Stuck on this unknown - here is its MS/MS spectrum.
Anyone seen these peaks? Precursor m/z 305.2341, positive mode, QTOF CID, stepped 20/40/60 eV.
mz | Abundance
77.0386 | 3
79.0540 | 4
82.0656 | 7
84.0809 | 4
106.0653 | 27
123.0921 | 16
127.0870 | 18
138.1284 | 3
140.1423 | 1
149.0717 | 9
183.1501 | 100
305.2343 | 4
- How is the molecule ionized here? [M+H]+
- Assign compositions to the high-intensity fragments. 183.1501 C10H19N2O+, 149.0717 C8H9N2O+, 127.0870 C6H11N2O+, 123.0921 C7H11N2+, 106.0653 C7H8N+
- What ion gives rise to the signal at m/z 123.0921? C7H11N2+
- Interpret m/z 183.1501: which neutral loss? C7H10N2
- Molecular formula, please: C17H28N4O
- 2D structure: Cc1cccnc1CNC(=O)NCC1CCN(CC(C)C)C1
